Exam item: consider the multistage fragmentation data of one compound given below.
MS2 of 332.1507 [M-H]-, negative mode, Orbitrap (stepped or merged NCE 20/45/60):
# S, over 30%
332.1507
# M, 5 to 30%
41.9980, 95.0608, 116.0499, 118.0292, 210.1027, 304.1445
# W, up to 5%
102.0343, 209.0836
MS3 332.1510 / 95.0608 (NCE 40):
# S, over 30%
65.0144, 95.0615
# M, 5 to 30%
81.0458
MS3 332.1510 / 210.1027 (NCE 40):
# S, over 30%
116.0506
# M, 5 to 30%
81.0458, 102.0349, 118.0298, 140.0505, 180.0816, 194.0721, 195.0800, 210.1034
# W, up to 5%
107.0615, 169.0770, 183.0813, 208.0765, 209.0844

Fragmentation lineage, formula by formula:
C19H18N5O-, minus C14H11N3O gives C5H7N2-
C19H18N5O-, minus C6H6N2O gives C13H12N3-
formula: C19H19N5O
smiles: Cc1cc(C)n(Cc2cccc(C(=O)NN=Cc3cccnc3)c2)n1
name: 3-[(3,5-dimethyl-1H-pyrazol-1-yl)methyl]-N'-(3-pyridinylmethylene)benzohydrazide
